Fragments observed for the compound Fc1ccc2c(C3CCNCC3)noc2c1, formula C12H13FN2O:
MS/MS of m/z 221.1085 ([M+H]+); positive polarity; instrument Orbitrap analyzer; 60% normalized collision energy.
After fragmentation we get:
<peaks>
95.0726 : 1.000
94.0648 : 0.942
56.0492 : 0.575 C3H6N+
84.0804 : 0.454 C5H10N+
82.0648 : 0.427 C5H8N+
55.0540 : 0.368 C4H7+
67.0539 : 0.204 C5H7+
80.0491 : 0.192
98.0397 : 0.146
42.0337 : 0.133 C2H4N+
93.0570 : 0.127
150.0347 : 0.083 C8H5FNO+
178.0661 : 0.082 C10H9FNO+
138.0347 : 0.081 C7H5FNO+
96.0804 : 0.064
68.0491 : 0.055 C4H6N+
126.0347 : 0.054
67.0413 : 0.051 C4H5N+
96.0439 : 0.046
65.0382 : 0.044 C5H5+
</peaks>
